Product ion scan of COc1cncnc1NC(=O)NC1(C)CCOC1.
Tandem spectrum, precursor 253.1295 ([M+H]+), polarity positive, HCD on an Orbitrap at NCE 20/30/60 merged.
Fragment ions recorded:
strong (>30%): 126.0660 [C5H8N3O+] 111.0430
medium (5-30%): 253.1297 [C11H17N4O3+] 83.0480 [C3H5N3+]
weak (<5%): 169.0719 [C6H9N4O2+] 152.0454 [C6H6N3O2+] 85.0645 [C5H9O+]
